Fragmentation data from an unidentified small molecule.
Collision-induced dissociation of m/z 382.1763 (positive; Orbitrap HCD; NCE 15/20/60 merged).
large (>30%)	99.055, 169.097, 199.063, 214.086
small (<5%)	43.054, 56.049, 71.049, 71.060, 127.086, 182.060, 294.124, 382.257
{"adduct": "[M+H]+", "neutral_mass": "381.1689", "fragments": "214.086 C13H12NO2+, 169.097 C8H13N2O2+, 99.055 C4H7N2O+", "formula": "C21H23N3O4", "smiles": "COc1cc2c(cc1NC(=O)CC(C)=NNC(=O)C(C)C)oc1ccccc12"}
